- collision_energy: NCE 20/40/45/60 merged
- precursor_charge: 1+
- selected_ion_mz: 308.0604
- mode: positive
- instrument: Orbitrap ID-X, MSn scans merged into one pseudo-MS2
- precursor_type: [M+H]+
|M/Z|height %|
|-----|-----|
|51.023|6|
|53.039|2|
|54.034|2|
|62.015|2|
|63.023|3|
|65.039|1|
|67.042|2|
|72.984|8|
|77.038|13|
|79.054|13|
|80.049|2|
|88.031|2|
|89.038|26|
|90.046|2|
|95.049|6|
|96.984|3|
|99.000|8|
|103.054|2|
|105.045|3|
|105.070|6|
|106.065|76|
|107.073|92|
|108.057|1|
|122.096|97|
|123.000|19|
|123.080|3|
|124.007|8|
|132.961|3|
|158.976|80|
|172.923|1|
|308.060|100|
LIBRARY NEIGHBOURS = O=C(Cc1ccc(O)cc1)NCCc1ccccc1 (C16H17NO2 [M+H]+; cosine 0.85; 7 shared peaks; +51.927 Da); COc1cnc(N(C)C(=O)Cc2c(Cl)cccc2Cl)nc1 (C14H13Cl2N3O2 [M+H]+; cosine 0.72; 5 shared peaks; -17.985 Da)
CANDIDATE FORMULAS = C16H15Cl2NO (+0.2 ppm), C11H14FNO6S (+1.7 ppm), C9H16F3NO3S2 (+2.5 ppm), C12H7F2N5O3 (+4.7 ppm); 29 CHNOPSFCl formulas within 5 ppm
FORMULA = C16H15Cl2NO
SMILES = Cc1ccc(C)c(NC(=O)Cc2c(Cl)cccc2Cl)c1
